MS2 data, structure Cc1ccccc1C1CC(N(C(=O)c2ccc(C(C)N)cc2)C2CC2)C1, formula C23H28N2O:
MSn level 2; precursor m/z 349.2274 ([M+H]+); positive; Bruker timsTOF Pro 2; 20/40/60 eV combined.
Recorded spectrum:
148.077   100%
105.043   25%
145.102   18%
130.075   16%
105.071   15%
349.228   15%
133.053   8%
117.071   7%
129.071   6%
115.055   5%
77.039   5%
91.055   4%
